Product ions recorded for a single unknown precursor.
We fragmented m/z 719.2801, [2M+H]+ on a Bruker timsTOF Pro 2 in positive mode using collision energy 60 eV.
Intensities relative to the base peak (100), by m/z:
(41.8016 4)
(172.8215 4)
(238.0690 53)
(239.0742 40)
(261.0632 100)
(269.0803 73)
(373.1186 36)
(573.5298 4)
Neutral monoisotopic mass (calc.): 359.1369. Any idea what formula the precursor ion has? C38H43N2O12+. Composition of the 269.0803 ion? C16H13O4+. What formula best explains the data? C19H21NO6. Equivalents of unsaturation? 10. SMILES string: Cc1ccc(OCc2ccc(C(=O)N3CCOCC3C(=O)O)o2)c(C)c1.
